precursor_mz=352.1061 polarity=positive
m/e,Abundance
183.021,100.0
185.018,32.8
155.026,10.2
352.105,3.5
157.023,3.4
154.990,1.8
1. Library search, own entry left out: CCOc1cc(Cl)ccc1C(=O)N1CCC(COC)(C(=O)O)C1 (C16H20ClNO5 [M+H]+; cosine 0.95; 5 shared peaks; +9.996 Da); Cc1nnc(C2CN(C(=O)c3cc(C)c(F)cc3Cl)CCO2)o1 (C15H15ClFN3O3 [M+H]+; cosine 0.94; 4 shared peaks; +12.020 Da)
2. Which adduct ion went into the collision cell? [M+H]+
3. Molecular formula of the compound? C16H18ClN3O4
4. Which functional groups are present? amide, alcohol, benzene ring, pyrrolidine, aryl chloride
5. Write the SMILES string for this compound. CCOc1cc(Cl)ccc1C(=O)N1CC(O)CC1c1nc(C)no1
6. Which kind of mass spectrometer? Bruker timsTOF Pro 2
7. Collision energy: 20 eV
8. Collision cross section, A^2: 180.2
